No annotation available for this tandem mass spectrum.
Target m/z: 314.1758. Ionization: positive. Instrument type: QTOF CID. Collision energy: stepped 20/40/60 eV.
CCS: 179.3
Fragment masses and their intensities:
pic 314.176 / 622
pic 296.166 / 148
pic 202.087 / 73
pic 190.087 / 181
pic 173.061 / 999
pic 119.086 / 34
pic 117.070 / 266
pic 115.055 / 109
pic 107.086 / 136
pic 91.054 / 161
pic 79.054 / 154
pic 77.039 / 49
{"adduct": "[M+H]+", "neutral_mass": "313.1678", "precursor_ion": "C19H24NO3+", "fragments": "296.166 C19H22NO2+; 190.087 C11H12NO2+; 173.061 C11H9O2+; 117.070 C9H9+; 115.055 C9H7+; 107.086 C8H11+; 91.054 C7H7+; 79.054 C6H7+", "neutral_losses": "H2O (water) to 296.166", "diagnostic_ions": "77.039 = phenyl", "formula": "C19H23NO3", "rdbe": "9", "groups": "amide; benzene ring; furan", "smiles": "Cc1cc2cc(C(=O)NCC34CCCC(C3)OC4)oc2cc1C", "name": "5,6-dimethyl-N-({6-oxabicyclo[3.2.1]octan-1-yl}methyl)-1-benzofuran-2-carboxamide"}
